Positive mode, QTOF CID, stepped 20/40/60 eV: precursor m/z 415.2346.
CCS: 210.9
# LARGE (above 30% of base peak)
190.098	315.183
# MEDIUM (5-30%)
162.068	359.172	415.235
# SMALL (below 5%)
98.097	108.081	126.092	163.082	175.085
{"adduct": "[M+H]+", "neutral_mass": "414.2267", "precursor_ion": "C22H31N4O4+", "neutral_losses": "C4H8 (butene) to 359.172; C5H8O2 (C5H8O2 (Boc group as isobutene + CO2)) to 315.183", "formula": "C22H30N4O4", "rdbe": "10", "smiles": "Cc1cc(=O)c(-c2noc(C3CCN(C(=O)OC(C)(C)C)C(C)C3)n2)c2n1CCC2"}
